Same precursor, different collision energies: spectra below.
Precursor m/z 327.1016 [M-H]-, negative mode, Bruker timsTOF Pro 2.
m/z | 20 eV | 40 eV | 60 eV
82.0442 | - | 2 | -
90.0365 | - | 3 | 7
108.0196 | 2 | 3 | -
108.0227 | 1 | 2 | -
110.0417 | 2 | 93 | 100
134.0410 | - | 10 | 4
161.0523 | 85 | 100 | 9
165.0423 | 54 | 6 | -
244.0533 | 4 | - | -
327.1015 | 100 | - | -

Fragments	165.0423 C6H5N4O2-; 161.0523 C9H6FN2-
Formula	C15H13FN6O2
Smiles	c1c(F)cccc1-n1ccc(C(=O)NCC(=O)Nc2cn[nH]c2)n1
